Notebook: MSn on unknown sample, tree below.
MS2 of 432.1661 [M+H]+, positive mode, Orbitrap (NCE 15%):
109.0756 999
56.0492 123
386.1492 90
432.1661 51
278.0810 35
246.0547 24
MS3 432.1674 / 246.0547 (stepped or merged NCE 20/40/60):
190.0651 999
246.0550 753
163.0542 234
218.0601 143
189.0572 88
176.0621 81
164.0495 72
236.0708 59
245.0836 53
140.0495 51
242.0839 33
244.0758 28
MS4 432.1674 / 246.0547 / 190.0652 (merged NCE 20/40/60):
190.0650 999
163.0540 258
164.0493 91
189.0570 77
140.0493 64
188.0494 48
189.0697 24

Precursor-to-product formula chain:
C23H22N5O4+, minus C7H14N4O2 gives C16H8NO2+, minus C2O2 gives C14H8N+
1. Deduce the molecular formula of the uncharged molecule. C23H21N5O4
2. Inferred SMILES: COC(=O)c1cccc(C#Cc2cccc(NC(=O)N3CCn4nnc(CO)c4C3)c2)c1
